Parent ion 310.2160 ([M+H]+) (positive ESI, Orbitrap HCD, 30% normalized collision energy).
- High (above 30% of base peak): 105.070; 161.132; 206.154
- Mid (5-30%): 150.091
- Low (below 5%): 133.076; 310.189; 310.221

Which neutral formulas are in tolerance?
C13H31N3O3S (+0.4 ppm), C11H25F2N7O (-0.5 ppm), C21H27NO (-1.7 ppm); 6 CHNOPSFCl formulas within 5 ppm
Molecular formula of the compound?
C21H27NO
Q: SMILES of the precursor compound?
CC(C)Cc1ccc(C(C)C(=O)NC(C)c2ccccc2)cc1
